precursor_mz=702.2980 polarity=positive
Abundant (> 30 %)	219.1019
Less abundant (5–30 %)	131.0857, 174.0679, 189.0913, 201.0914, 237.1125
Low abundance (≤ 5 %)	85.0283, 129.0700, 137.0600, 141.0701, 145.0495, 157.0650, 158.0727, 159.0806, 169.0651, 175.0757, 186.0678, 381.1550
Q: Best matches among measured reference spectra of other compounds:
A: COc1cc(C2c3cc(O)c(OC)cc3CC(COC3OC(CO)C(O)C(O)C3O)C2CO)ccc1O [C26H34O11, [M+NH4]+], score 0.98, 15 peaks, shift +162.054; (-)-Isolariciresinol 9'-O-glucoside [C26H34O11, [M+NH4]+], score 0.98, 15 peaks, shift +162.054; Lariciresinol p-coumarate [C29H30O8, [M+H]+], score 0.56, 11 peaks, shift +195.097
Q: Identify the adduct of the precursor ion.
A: [M+NH4]+
Q: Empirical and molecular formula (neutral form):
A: C32H44O16
Q: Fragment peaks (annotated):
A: 237.1125 C13H17O4+, 219.1019 C13H15O3+, 201.0914 C13H13O2+, 189.0913 C12H13O2+, 174.0679 C11H10O2+, 159.0806 C11H11O+, 157.0650 C11H9O+, 131.0857 C10H11+
Q: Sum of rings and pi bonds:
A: 11
Q: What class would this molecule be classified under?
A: Lignan glycosides
Q: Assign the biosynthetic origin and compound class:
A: Shikimates and Phenylpropanoids / Lignans
Q: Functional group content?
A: alcohol; methoxy; glycoside; benzene ring
Q: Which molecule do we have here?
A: Clemastanin B
Q: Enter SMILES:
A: COc1cc(CC2COC(c3ccc(OC4OC(CO)C(O)C(O)C4O)c(OC)c3)C2CO)ccc1OC1OC(CO)C(O)C(O)C1O
Q: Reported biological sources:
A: Sedum sarmentosum
Q: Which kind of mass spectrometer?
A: Orbitrap ID-X
Q: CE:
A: merged NCE 15/20/60
